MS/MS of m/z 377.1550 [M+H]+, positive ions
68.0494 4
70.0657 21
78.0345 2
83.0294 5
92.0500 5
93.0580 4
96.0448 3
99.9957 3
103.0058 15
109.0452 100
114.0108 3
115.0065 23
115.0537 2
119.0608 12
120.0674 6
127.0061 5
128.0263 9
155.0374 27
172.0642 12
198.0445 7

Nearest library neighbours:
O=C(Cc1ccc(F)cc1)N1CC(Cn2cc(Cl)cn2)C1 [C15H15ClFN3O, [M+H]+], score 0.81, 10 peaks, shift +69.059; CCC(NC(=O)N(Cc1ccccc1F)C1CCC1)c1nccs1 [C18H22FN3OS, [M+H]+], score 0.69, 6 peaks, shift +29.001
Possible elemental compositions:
C10H25ClN6O7 (+1.1 ppm), C19H22ClFN4O (+2.9 ppm), C12H30ClN4O3PS (+3.3 ppm), C24H24O2S (-5.3 ppm), C14H25ClN6O2S (+7.7 ppm); 107 CHNOPSFCl formulas within 10 ppm
State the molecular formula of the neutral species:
C19H22ClFN4O
MS2 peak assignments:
155.0374 C7H8ClN2+, 109.0452 C7H6F+, 70.0657 C4H8N+
The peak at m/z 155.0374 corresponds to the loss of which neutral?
C12H15FN2O
What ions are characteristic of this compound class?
109.0452 = fluorobenzyl; 70.0657 = pyrrolinium (proline/pyrrolidine immonium)
Substructures:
urea; benzene ring; pyrrolidine; pyrazole; aryl fluoride; aryl chloride
Tentative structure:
O=C(NCC1(c2ccc(F)cc2)CCC1)N1CCC(n2cc(Cl)cn2)C1
Which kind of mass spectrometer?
Bruker timsTOF Pro 2
Collision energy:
60 eV
CCS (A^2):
178.8
